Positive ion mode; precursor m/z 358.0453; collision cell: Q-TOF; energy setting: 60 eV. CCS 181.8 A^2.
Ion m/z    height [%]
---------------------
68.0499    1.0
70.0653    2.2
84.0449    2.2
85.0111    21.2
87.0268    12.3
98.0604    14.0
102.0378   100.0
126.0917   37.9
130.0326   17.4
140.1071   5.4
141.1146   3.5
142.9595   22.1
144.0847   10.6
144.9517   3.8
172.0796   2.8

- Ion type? [M+H]+
- Possible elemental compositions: C14H16ClN3O2S2 (+2.2 ppm), C11H14ClF2N3O4S (+5.2 ppm), C11H12ClN7O3S (-8.6 ppm); 137 CHNOPSFCl formulas within 10 ppm
- Provide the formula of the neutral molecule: C14H16ClN3O2S2
- MS2 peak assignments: 126.0917 C7H12NO+, 102.0378 C4H8NS+, 85.0111 C4H5S+
- what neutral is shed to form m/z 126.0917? C7H5ClN2OS2
- Key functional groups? lactam, thioether, thiophene, aryl chloride
- Annotated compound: 3-{[5-(5-chlorothiophen-2-yl)-1,3,4-oxadiazol-2-yl]sulfanyl}-1-(propan-2-yl)piperidin-2-one
- Please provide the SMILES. CC(C)N1CCCC(Sc2nnc(-c3ccc(Cl)s3)o2)C1=O
